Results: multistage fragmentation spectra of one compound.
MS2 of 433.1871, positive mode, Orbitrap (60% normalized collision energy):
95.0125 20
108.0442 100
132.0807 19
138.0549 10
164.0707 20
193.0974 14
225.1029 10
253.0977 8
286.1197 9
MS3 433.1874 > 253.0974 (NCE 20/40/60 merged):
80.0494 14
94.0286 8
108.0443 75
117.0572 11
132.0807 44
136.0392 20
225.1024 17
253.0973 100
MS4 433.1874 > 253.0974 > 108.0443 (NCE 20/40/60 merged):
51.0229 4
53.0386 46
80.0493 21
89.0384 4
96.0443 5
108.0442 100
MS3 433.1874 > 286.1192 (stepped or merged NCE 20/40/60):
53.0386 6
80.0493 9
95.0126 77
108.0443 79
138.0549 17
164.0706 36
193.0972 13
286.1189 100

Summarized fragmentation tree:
C24H25N4O4+ -(C9H12N2O2)-> C15H13N2O2+ -(C9H7NO)-> C6H6NO+
C24H25N4O4+ -(C9H9NO)-> C15H16N3O3+
{"adduct": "[M+H]+", "formula": "C24H24N4O4", "smiles": "O=C(c1ccco1)N1CCN(C(=O)c2cccn2CC(=O)N2CCc3ccccc32)CC1"}
